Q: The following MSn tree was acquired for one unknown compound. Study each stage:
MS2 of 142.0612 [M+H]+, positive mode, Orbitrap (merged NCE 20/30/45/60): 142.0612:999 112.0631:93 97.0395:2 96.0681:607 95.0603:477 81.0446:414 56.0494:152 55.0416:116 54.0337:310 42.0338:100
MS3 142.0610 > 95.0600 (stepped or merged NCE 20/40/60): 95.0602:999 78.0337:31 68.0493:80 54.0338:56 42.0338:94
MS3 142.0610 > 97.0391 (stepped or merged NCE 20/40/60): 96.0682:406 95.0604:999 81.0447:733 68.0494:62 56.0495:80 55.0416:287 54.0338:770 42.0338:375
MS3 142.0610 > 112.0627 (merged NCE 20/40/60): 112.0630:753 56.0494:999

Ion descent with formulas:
C5H8N3O2+ -(HNO2)-> C5H7N2+
C5H8N3O2+ -(CH3NO)-> C4H5N2O+
C5H8N3O2+ -(NO)-> C5H8N2O+
FORMULA	C5H7N3O2
CLASS	Organoheterocyclic compounds > Azoles > Imidazoles
SMILES	Cc1ncc([N+](=O)[O-])n1C
NAME	dimetridazole
